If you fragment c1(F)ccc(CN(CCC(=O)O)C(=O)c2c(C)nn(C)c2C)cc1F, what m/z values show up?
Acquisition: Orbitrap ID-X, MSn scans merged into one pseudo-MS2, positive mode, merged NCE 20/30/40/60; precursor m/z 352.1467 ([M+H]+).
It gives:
> 51.0041,8
> 51.0229,4
> 56.0494,6 <C3H6N+>
> 57.0135,8
> 63.0229,4
> 65.0386,5
> 66.0464,6
> 67.0178,3
> 75.0040,6
> 77.0197,5
> 79.0541,4
> 81.0135,4
> 95.0491,4
> 101.0197,21
> 107.0291,12 <C7H4F+>
> 111.0915,27 <C6H11N2+>
> 127.0351,100 <C7H5F2+>
> 137.0707,86 <C7H9N2O+>
> 237.1197,4
> 352.1462,16 <C17H20F2N3O3+>
